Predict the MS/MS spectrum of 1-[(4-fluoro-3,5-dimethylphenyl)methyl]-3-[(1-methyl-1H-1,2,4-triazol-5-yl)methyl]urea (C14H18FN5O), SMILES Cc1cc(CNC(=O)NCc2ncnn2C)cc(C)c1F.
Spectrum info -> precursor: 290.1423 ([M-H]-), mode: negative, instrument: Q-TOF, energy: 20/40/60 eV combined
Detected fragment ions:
65.014	5	C3HN2-
82.042	22
92.026	6	C4H2N3-
150.071	34	C9H9FN-
178.067	26	C10H9FNO-
207.095	20	C11H12FN2O-
290.143	100	C14H17FN5O-
